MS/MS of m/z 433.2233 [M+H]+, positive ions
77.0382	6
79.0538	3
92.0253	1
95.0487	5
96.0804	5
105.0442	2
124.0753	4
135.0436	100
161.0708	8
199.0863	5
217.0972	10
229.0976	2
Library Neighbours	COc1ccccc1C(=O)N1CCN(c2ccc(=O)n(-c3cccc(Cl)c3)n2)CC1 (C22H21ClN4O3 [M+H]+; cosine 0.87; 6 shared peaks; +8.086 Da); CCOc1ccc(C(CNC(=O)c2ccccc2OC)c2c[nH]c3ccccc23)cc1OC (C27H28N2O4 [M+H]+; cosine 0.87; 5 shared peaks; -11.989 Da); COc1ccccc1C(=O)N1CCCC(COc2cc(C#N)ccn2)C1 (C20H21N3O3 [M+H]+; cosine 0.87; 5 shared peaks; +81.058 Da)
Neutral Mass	432.2161
Candidate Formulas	C25H28N4O3 (-0.3 ppm), C24H36Cl2F2 (-0.4 ppm), C25H31ClF2N2 (+3.8 ppm); 64 CHNOPSFCl formulas within 5 ppm
Formula	C25H28N4O3
Precursor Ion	C25H29N4O3+
Fragments	217.0972 C12H13N2O2+, 161.0708 C9H9N2O+, 135.0436 C8H7O2+, 95.0487 C6H7O+, 77.0382 C6H5+
Diagnostic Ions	135.0436 = methylenedioxybenzyl or methoxybenzoyl; 77.0382 = phenyl
Smiles	COc1ccccc1C(=O)NC1CCN(C(=O)c2cc(-c3ccc(C)cc3C)n[nH]2)CC1
Instrument	Orbitrap ID-X
Collision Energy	60% (normalized)
